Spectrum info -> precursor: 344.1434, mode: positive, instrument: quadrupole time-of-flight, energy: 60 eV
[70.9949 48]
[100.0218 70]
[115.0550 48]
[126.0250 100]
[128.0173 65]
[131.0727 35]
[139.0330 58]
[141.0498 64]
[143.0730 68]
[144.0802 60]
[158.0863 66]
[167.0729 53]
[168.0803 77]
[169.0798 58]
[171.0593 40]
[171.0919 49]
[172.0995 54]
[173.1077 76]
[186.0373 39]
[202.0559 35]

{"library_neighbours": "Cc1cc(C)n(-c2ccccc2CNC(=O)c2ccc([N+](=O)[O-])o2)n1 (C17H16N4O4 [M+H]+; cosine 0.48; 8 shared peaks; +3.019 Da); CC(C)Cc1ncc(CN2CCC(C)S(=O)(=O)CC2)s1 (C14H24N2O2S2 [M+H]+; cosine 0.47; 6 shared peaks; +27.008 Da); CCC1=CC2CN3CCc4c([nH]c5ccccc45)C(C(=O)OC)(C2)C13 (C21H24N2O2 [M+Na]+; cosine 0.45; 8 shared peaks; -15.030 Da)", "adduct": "[M+H]+", "neutral_mass": "343.1354", "candidate_formulas": "C18H21N3O2S (+2.0 ppm), C16H23FNO4P (+3.6 ppm), C14H17N9S (+9.8 ppm); 60 CHNOPSFCl formulas within 10 ppm", "formula": "C18H21N3O2S", "precursor_ion": "C18H22N3O2S+", "fragments": "169.0798 C8H13N2S+, 144.0802 C10H10N+, 143.0730 C10H9N+, 141.0498 C6H9N2S+, 139.0330 C6H7N2S+, 126.0250 C5H6N2S+, 115.0550 C9H7+, 100.0218 C4H6NS+", "smiles": "C#Cc1cccc(N(C)Cc2csc(N(CCOC)C(C)=O)n2)c1"}
